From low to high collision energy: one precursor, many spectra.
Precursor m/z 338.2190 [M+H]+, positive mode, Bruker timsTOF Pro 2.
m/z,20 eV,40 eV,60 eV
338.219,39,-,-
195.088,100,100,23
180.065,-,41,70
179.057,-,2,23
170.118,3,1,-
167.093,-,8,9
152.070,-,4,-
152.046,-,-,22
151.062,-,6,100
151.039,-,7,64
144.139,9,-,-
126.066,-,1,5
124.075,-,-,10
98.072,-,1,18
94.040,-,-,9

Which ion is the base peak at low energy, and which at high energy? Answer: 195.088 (C8H11N4O2+) and 151.062 (C6H7N4O+), respectively.
{"fragments": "195.088 C8H11N4O2+; 179.057 C7H7N4O2+; 152.046 C6H6N3O2+; 151.062 C6H7N4O+; 124.075 C7H10NO+; 98.072 C4H8N3+", "formula": "C16H27N5O3", "smiles": "COc1ncnc(N(C)C)c1NC(=O)N1CCOC(C(C)(C)C)C1"}
